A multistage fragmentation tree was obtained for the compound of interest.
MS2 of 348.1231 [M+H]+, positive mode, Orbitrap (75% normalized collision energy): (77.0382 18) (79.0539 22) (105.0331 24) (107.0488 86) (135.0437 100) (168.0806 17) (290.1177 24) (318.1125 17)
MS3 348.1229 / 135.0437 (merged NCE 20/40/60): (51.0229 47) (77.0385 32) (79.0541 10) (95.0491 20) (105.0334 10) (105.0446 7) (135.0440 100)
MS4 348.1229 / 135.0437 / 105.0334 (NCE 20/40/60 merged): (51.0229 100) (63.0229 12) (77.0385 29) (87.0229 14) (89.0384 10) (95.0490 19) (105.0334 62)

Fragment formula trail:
C21H18NO4+, minus C13H11NO2 gives C8H7O2+, minus CH2O gives C7H5O+
Formula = C21H17NO4
Smiles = c1cc2c(cc1Cc1cncc(Cc3ccc4c(c3)OCO4)c1)OCO2
